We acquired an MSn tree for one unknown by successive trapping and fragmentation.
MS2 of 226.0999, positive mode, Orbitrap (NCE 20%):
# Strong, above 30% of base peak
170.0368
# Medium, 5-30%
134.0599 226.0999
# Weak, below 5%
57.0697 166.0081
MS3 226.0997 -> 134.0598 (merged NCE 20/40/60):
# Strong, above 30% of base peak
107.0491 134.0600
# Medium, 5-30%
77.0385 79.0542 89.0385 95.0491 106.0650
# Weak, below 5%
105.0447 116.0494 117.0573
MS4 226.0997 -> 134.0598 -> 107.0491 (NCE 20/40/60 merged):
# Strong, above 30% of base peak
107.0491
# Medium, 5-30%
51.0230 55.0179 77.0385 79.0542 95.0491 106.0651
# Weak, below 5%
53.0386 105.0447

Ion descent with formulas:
C12H17ClNO+ -(C4H9Cl)-> C8H8NO+ -(CHN)-> C7H7O+
adduct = [M+H-H2O]+
formula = C12H18ClNO2
class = Halophenols
smiles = CC(C)(C)NCC(O)c1ccc(O)cc1Cl
name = Hoku-81
